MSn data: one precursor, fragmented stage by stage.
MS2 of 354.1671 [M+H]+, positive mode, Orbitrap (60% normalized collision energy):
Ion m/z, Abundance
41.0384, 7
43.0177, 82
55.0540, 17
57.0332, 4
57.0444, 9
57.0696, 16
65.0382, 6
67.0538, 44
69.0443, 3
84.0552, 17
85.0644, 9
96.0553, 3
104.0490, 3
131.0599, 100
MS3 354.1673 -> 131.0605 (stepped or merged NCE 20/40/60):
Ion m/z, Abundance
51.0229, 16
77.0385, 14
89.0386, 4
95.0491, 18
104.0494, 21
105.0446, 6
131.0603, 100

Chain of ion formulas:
C17H20N7O2+ -(C9H13N5O2)-> C8H7N2+
Formula: C17H19N7O2
Smiles: O=C(Cc1ccc(-n2cnnn2)cc1)Nc1cnn(CC2CCCO2)c1
